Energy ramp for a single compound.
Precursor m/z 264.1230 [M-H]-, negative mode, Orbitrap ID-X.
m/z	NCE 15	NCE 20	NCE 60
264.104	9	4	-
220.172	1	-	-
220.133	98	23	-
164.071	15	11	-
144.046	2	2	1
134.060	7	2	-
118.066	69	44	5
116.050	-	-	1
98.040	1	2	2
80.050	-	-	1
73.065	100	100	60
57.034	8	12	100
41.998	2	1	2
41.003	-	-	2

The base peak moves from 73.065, C4H9O-, at the lowest energy to 57.034, C3H5O-, at the highest.
1. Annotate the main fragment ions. 220.133 C13H18NO2-, 164.071 C9H10NO2-, 118.066 C8H8N-, 73.065 C4H9O-, 57.034 C3H5O-
2. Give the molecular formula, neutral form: C14H19NO4
3. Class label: Organic acids and derivatives > Carboxylic acids and derivatives
4. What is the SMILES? CN(C(=O)OC(C)(C)C)C(C(=O)O)c1ccccc1
5. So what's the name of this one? boc-d-n-me-phg-oh
